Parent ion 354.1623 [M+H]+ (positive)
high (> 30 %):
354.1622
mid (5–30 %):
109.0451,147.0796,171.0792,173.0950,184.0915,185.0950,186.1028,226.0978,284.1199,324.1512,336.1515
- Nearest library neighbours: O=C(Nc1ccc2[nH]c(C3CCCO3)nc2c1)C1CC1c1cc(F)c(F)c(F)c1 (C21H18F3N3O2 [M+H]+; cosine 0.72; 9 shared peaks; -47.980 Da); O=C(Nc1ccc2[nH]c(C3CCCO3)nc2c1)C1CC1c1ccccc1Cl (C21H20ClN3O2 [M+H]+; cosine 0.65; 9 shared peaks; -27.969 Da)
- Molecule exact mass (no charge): 353.1540
- What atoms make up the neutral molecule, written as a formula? C20H20FN3O2
- Formula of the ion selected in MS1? C20H21FN3O2+
- Precursor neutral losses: H2O (water) to 336.1515
- Any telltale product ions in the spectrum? 109.0451 = fluorobenzyl
- Rings/DBs: 12
- Write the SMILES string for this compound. O=C(CCc1ccc(F)cc1)Nc1ccc2[nH]c(C3CCCO3)nc2c1
- Compound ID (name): 3-(4-fluorophenyl)-N-[2-(oxolan-2-yl)-1H-1,3-benzodiazol-5-yl]propanamide
- Which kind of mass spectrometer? Bruker timsTOF Pro 2
- Collision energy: stepped 20/40/60 eV
- CCS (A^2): 191.5
